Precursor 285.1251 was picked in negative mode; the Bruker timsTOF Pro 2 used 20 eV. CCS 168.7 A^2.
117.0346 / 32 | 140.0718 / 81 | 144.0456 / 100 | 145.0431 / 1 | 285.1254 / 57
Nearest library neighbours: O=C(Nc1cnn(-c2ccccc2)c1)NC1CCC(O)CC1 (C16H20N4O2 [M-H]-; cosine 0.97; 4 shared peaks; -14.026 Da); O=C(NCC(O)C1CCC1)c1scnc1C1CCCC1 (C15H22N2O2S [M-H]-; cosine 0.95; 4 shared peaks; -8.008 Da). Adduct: [M-H]-. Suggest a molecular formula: C16H18N2O3. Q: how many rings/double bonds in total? 9. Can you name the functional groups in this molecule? amide, alcohol, benzene ring. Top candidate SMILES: c1(-c2ncoc2C(=O)NC(C)(CO)C2CC2)ccccc1.
